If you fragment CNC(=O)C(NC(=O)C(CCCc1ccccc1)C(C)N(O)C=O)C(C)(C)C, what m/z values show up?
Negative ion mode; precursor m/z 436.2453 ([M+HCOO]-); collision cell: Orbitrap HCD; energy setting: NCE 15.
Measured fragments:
44.9979 <0.13> CHO2-, 329.2220 <0.07> C20H29N2O2-, 344.2329 <0.04> C20H30N3O2-, 390.2381 <1.00> C21H32N3O4-
